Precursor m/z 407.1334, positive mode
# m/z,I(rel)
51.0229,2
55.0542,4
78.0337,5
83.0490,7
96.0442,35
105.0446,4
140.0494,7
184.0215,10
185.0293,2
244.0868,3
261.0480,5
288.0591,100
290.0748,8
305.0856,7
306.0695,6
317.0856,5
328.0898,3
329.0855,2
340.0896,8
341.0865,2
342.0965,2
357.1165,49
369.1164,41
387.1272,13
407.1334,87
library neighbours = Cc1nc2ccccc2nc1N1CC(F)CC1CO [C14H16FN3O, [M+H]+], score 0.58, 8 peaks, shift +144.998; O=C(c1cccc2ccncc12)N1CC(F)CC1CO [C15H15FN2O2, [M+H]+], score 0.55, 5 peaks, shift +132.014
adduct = [M+H]+
candidate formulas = C22H19FN4OS (-0.6 ppm), C14H23FN6O3S2 (+1.0 ppm), C24H20ClFN2O (+3.2 ppm); 90 CHNOPSFCl formulas within 5 ppm
formula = C22H19FN4OS
fragments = 387.1272 C22H19N4OS+; 369.1164 C22H17N4S+; 357.1165 C21H17N4S+; 340.0896 C21H14N3S+; 290.0748 C17H12N3S+; 288.0591 C17H10N3S+; 96.0442 C5H6NO+; 83.0490 C5H7O+
smiles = OCC1(F)CCN(c2nc(-c3ccccn3)nc3scc(-c4ccccc4)c23)C1
instrument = Orbitrap ID-X
collision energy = NCE 20/45/60 merged
